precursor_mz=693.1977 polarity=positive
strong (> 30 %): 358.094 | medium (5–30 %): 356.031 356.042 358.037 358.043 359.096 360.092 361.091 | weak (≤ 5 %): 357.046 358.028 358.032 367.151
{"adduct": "[2M+Na]+", "formula": "C16H18ClN3O3", "precursor_ion": "C32H36Cl2N6NaO6+", "instrument": "Bruker timsTOF Pro 2", "collision_energy": "20/40/60 eV combined", "ccs": "259.5"}
